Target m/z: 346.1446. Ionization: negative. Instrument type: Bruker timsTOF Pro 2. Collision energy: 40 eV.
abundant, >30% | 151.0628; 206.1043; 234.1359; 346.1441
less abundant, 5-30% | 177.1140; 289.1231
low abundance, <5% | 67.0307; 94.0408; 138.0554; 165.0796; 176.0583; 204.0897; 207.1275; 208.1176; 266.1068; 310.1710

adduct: [M-H]-
formula: C17H22ClN5O
smiles: CNC(=O)c1nc(C2CCN(C(C)c3ccccc3Cl)CC2)n[nH]1
